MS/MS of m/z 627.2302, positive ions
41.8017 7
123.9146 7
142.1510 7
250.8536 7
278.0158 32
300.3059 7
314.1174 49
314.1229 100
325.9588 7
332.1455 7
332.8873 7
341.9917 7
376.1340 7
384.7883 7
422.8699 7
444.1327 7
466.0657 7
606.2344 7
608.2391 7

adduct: [2M+H]+
formula: C15H17F2NO4
instrument: Bruker timsTOF Pro 2
collision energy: 20 eV
ccs: 223.0
